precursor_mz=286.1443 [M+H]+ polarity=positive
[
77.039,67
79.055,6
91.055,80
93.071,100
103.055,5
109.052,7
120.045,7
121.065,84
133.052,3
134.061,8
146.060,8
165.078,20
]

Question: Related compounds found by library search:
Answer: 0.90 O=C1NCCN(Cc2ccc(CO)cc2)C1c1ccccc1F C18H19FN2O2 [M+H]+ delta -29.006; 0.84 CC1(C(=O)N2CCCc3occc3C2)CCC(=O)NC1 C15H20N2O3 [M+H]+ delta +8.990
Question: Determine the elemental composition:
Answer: C17H19NO3
Question: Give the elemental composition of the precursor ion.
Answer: C17H20NO3+
Question: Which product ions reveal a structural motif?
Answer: 91.055 = benzyl/tropylium; 77.039 = phenyl
Question: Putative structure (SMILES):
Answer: c1(CN2CC(CO)Oc3ccccc32)ccc(CO)cc1
Question: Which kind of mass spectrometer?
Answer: Bruker timsTOF Pro 2
Question: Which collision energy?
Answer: 40 eV
Question: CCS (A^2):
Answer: 166.8
